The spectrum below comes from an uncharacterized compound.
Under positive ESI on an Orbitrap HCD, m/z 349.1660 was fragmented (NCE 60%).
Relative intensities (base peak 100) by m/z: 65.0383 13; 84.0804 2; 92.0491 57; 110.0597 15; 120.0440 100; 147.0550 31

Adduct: [M+H]+
Formula: C20H20N4O2
Smiles: Cc1ccncc1C(=O)N1CCC(n2cnc3ccccc3c2=O)CC1
